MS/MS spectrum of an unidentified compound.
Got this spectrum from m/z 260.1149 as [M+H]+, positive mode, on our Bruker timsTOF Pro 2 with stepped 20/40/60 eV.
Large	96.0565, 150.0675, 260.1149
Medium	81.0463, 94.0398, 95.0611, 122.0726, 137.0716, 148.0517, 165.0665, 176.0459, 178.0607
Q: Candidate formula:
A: C12H13N5O2
Q: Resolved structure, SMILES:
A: O=C1CC(c2nc(C3CC3)no2)CN1c1cn[nH]c1
Q: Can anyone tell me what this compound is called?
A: 4-(3-cyclopropyl-1,2,4-oxadiazol-5-yl)-1-(1H-pyrazol-4-yl)pyrrolidin-2-one
